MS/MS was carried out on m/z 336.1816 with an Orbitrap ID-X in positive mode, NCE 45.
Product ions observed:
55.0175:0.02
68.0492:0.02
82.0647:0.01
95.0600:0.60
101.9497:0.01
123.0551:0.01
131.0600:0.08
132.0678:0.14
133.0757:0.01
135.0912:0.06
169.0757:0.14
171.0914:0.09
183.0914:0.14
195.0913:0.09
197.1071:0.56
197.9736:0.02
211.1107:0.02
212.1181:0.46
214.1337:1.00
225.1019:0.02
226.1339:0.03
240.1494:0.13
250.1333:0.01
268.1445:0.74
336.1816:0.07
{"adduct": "[M+H]+", "formula": "C19H21N5O", "smiles": "CC(C(=O)N1CCC(c2ccc3cccnc3n2)CC1)n1cccn1", "name": "1-[4-(1,8-naphthyridin-2-yl)piperidin-1-yl]-2-(1H-pyrazol-1-yl)propan-1-one"}
